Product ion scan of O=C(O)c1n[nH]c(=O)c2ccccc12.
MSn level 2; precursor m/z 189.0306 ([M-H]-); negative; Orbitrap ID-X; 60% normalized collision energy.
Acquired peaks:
30-100%	41.9981 [CNO-]
5-30%	145.0400 [C8H5N2O-] 102.0344 117.0452 [C7H5N2-]
0-5%	41.0028
